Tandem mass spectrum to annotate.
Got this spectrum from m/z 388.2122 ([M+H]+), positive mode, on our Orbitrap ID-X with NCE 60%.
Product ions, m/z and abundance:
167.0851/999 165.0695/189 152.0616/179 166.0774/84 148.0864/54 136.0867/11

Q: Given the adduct [M+H]+, what is the neutral mass? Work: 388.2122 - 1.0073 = 387.2049 Da.
Neutral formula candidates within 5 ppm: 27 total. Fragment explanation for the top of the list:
C22H29NO5 +0.9 ppm, 96%
C23H33NS2 -1.3 ppm, 96%
C23H25N5O -2.5 ppm, 100%
For C23H25N5O, m/z 148.0864 corresponds to C8H10N3+; C22H29NO5 offers no such fragment.
Record: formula C23H25N5O; mass accuracy -2.5 ppm; RDBE 14; chosen by fragment support.
Breaking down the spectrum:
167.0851 C13H11+, loss of C10H15N5O
166.0774 C13H10+, loss of C10H16N5O
165.0695 C13H9+, loss of C10H17N5O
148.0864 C8H10N3+, loss of C15H16N2O
We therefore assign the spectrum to Cc1ccc(N2CC(N(C)C(=O)NC(c3ccccc3)c3ccccc3)C2)nn1, a compound of formula C23H25N5O.
